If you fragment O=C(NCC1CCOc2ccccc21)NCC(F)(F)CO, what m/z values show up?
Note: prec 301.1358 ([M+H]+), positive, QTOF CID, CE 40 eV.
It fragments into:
strong (>30%): 91.0545 94.0465 119.0863 147.0810
medium (5-30%): 107.0494 112.0570 129.0699 132.0576
weak (<5%): 117.0702 120.0263 127.0547 128.0626 131.0492 145.0652
